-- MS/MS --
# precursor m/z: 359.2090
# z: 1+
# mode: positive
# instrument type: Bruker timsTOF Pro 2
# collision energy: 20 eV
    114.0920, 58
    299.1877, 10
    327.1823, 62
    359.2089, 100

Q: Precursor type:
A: [M+H]+
Q: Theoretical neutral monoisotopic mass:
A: 358.2005
Q: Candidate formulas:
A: C10H28FN8O3P (+3.1 ppm), C19H26N4O3 (+3.4 ppm), C19H34O2S2 (+4.7 ppm); 43 CHNOPSFCl formulas within 10 ppm
Q: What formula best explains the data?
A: C19H26N4O3
Q: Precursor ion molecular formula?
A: C19H27N4O3+
Q: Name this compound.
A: 2-methoxy-N-{1-[2-(morpholin-4-yl)ethyl]-1H-pyrazol-4-yl}-2-phenylpropanamide
Q: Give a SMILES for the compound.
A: COC(C)(C(=O)Nc1cnn(CCN2CCOCC2)c1)c1ccccc1
